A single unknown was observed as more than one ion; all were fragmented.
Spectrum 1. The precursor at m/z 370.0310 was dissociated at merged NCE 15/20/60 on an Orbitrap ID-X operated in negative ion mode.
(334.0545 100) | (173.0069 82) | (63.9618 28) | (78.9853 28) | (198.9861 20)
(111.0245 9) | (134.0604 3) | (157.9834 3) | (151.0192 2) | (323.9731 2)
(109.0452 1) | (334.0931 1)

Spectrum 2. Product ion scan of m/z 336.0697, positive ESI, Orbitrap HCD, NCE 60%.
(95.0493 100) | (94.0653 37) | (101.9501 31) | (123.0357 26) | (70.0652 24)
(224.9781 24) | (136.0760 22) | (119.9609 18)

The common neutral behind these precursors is 335.0616 from 370.0310 as [M+Cl]-, 335.0624 from 336.0697 as [M+H]+.
Q: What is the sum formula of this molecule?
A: C16H14FNO4S
Q: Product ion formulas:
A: from the [M+H]+ precursor, 136.0760 C8H10NO+; 94.0653 C6H8N+
Q: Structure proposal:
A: CC(=O)c1cccc(NC(=O)CS(=O)(=O)c2ccc(F)cc2)c1
